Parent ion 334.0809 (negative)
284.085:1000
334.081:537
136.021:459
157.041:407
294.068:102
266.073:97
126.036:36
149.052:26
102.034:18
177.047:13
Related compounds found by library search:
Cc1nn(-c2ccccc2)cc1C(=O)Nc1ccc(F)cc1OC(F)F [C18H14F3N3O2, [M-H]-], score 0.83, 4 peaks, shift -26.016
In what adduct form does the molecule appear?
[M-H]-
From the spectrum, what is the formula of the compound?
C16H12F3N3O2
Present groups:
amide, aniline nitrogen, nitrile, benzene ring, aryl fluoride
Annotation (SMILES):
N#Cc1ccc(NCC(=O)Nc2ccc(F)cc2OC(F)F)cc1
Which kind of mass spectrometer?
Bruker timsTOF Pro 2
CE:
20 eV
Collision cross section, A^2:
172.5
